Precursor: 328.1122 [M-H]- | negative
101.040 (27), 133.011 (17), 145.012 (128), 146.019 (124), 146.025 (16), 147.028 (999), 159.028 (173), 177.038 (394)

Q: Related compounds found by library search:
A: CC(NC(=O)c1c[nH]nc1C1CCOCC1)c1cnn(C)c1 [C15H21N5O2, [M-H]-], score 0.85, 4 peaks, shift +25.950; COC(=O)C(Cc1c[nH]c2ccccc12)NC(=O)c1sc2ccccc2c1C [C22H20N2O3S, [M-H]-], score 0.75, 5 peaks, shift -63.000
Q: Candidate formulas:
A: C14H23ClF3NS (+0.9 ppm), C17H19N3O2S (-1.0 ppm), C16H24ClNO2S (-6.5 ppm), C12H25ClFN3S2 (+9.8 ppm); 54 CHNOPSFCl formulas within 10 ppm
Q: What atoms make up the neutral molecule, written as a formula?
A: C17H19N3O2S
Q: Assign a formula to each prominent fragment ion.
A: 177.038 C10H9OS-, 159.028 C10H7S-, 147.028 C9H7S-, 146.019 C9H6S-, 145.012 C9H5S-
Q: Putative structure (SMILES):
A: COCc1c(C(=O)Nc2ccnn2C(C)C)sc2ccccc12
Q: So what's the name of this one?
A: 3-(methoxymethyl)-N-[1-(propan-2-yl)-1H-pyrazol-5-yl]-1-benzothiophene-2-carboxamide
Q: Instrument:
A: Bruker timsTOF Pro 2
Q: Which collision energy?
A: 40 eV
Q: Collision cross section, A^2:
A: 180.7
